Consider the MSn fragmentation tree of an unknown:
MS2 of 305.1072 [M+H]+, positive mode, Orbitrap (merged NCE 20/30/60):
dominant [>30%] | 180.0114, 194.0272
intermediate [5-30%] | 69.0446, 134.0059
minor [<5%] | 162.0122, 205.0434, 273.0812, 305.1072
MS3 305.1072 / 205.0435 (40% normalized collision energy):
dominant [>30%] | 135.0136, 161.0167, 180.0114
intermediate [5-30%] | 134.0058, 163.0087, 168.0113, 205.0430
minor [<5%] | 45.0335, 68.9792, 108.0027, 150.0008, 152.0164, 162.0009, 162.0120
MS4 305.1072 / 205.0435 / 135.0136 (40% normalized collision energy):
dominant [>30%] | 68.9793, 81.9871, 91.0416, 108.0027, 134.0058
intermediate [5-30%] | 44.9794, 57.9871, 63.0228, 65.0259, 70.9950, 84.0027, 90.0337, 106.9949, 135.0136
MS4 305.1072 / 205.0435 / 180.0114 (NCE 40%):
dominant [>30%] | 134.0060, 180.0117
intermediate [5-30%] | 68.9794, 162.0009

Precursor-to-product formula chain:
C14H17N4O2S+, minus C4H8N2O gives C10H9N2OS+, minus C3H4NO gives C7H5NS+
- Give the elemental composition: C14H16N4O2S
- Structure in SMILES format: COC(=O)c1cc2cc(CNCCn3ccnc3)sc2[nH]1
